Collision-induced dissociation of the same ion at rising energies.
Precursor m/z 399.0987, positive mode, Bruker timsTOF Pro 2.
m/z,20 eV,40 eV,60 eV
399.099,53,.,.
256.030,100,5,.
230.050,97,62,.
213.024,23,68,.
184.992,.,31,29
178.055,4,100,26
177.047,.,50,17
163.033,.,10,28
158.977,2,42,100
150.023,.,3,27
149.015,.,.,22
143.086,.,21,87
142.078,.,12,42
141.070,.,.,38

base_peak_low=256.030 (C12H12Cl2NO+); base_peak_high=158.977 (C7H5Cl2+)
So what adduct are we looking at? [M+H]+
Note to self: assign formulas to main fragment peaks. 256.030 C12H12Cl2NO+, 230.050 C11H14Cl2N+, 213.024 C11H11Cl2+, 184.992 C9H7Cl2+, 178.055 C11H11Cl+, 177.047 C11H10Cl+, 163.033 C10H8Cl+, 158.977 C7H5Cl2+
Write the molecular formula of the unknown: C17H20Cl2N4O3
SMILES: O=C(NCCN1C(=O)CNC1=O)N1CCC(c2c(Cl)cccc2Cl)CC1
